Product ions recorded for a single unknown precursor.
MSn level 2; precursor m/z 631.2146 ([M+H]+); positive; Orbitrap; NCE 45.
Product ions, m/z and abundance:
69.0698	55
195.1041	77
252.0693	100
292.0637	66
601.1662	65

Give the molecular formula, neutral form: C31H38N2O8S2. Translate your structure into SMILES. CCN1C(=CC=CC2=[N+](CCCCCC(=O)O)c3ccc(S(=O)(=O)O)cc3C2(C)C)C(C)(C)c2cc(S(=O)(=O)[O-])ccc21.
